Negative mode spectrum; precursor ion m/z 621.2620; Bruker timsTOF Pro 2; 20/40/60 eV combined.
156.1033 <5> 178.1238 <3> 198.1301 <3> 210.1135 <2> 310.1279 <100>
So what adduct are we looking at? [2M-H]-
Neutral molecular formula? C13H20F3NO4
Interpreted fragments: 178.1238 C11H16NO-, 156.1033 C8H14NO2-
Structure, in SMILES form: CC(OCC(F)(F)F)C(=O)N1CCCCC1CCC(=O)O
